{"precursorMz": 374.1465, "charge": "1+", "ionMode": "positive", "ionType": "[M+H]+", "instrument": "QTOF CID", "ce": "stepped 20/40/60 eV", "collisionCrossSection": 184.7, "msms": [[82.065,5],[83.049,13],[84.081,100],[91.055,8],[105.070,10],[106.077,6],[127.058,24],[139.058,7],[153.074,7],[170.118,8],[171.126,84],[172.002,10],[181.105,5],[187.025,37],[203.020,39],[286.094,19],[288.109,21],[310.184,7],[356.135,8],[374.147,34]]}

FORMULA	C17H27NO4S2
FRAGMENTS	203.020 C8H11O2S2+, 187.025 C8H11OS2+, 171.126 C9H17NO2+, 127.058 C7H11S+, 84.081 C5H10N+
RDBE	5
NAME	9-[(5-tert-butylthiophen-2-yl)sulfonyl]-7,7-dimethyl-2,6-dioxa-9-azaspiro[4.5]decane
SMILES	CC1(C)CN(S(=O)(=O)c2ccc(C(C)(C)C)s2)CC2(CCOC2)O1
